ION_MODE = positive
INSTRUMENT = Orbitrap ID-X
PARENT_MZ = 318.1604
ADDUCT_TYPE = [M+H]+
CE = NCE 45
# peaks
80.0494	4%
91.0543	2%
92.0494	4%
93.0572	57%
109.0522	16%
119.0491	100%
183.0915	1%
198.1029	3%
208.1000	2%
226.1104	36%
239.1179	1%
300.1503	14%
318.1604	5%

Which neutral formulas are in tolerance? C20H19N3O (+1.0 ppm), C11H25ClFN3O4 (+4.3 ppm), C10H20FN9S (-4.8 ppm); 16 CHNOPSFCl formulas within 5 ppm. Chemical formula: C20H19N3O. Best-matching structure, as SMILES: c1cc(C)cc(C(=O)Nc2ccc(NCc3cccnc3)cc2)c1. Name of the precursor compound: 3-Methyl-N-(4-((pyridin-3-ylmethyl)amino)phenyl)benzamide.
